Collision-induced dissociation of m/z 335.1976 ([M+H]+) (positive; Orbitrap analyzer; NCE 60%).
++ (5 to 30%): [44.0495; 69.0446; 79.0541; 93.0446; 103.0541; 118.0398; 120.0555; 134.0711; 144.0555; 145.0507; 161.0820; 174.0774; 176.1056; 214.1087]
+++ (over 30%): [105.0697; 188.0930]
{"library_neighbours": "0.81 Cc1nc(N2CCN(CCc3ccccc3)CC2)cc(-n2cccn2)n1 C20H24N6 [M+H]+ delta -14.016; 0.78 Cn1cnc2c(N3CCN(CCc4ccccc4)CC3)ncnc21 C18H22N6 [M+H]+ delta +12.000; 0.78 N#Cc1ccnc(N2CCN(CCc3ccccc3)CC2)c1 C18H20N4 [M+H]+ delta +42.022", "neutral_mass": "334.1906", "candidate_formulas": "C15H27FN2O5 (-0.2 ppm), C19H22N6 (-0.8 ppm), C16H31O5P (-1.8 ppm), C18H32ClFS (+1.8 ppm), C16H23FN6O (-4.2 ppm); 13 CHNOPSFCl formulas within 5 ppm", "formula": "C19H22N6", "fragments": "188.0930 C9H10N5+, 161.0820 C8H9N4+, 105.0697 C8H9+", "smiles": "c1ccc(CCN2CCN(c3cc(-n4ccnc4)ncn3)CC2)cc1"}
